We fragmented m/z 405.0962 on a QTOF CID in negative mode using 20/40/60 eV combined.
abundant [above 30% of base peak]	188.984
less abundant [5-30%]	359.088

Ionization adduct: [M+HCOO]-
Which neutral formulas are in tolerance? C12H18Cl2N8O (-0.2 ppm), C12H19F3N2O5S (+3.7 ppm), C12H14F2N6O5 (-3.8 ppm), C18H20N2O2S2 (+3.8 ppm), C10H19ClF2N6O2S (+9.2 ppm); 118 CHNOPSFCl formulas within 10 ppm
What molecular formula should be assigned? C18H20N2O2S2
Fragmentation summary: 359.088 C18H19N2O2S2-; 188.984 C10H5S2-
What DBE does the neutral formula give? 10
What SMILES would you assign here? O=C(NCCCN1CCOCC1)c1cc2sc3ccccc3c2s1
